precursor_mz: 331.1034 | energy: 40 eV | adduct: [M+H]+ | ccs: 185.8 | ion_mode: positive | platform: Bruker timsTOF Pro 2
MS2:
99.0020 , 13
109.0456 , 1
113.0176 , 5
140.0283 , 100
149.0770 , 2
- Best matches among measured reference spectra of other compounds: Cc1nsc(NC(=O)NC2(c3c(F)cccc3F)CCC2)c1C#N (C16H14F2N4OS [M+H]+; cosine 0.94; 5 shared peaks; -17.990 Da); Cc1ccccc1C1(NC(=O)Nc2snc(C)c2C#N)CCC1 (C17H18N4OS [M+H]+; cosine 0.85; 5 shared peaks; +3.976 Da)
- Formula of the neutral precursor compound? C16H15FN4OS
- Which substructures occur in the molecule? nitrile, urea, benzene ring, aryl fluoride
- What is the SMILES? Cc1nsc(NC(=O)NC2CC(c3ccc(F)cc3)C2)c1C#N
